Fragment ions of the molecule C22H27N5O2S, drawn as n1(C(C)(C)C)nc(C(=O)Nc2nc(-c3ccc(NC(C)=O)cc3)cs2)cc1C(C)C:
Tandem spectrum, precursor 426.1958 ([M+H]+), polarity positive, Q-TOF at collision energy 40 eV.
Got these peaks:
137.072	916
192.059	29
234.070	999
352.124	121
370.135	287
